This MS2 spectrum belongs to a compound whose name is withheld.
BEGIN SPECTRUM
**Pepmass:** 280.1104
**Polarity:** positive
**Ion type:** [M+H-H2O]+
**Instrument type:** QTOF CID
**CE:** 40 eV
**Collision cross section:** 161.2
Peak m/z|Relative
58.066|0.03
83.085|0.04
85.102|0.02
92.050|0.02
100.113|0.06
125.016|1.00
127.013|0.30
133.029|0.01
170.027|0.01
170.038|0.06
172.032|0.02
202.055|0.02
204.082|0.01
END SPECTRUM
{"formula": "C15H20ClNO3", "smiles": "CC(C)(NC(=O)Cc1cccc(Cl)c1)C(C)(C)C(=O)O"}
